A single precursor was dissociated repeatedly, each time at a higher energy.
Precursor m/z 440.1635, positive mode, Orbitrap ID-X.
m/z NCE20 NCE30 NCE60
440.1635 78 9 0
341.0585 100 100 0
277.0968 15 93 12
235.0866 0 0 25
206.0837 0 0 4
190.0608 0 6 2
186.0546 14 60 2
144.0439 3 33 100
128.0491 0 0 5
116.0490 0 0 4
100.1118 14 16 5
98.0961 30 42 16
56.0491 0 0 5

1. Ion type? [M+H]+
2. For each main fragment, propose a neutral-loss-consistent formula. 341.0585 C17H13N2O4S+, 277.0968 C17H13N2O2+, 235.0866 C15H11N2O+, 100.1118 C6H14N+, 98.0961 C6H12N+
3. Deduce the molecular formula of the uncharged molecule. C23H25N3O4S
4. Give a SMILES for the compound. Cc1onc(-c2ccccc2)c1C(=O)Nc1ccc(S(=O)(=O)N2CCC(C)CC2)cc1
